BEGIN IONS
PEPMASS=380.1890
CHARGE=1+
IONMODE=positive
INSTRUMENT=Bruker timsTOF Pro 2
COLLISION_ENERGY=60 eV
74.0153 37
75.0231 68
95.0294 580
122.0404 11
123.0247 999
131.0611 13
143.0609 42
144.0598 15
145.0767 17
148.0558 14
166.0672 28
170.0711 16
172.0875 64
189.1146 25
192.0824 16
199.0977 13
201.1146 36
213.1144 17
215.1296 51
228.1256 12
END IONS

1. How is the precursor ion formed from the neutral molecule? [M+H]+
2. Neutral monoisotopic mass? 379.1808
3. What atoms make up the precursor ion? C21H23FN5O+
4. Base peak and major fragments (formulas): 215.1296 C12H15N4+, 143.0609 C9H7N2+, 123.0247 C7H4FO+, 95.0294 C6H4F+, 75.0231 C6H3+
5. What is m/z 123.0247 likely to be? C7H4FO+
6. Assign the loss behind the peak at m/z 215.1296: C9H8FNO
7. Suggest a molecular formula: C21H22FN5O
8. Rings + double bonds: 13
9. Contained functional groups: amide, aniline nitrogen, benzene ring, piperazine, pyrimidine, aryl fluoride
10. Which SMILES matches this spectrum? CN(C)c1nc(N2CCN(C(=O)c3ccc(F)cc3)CC2)nc2ccccc12
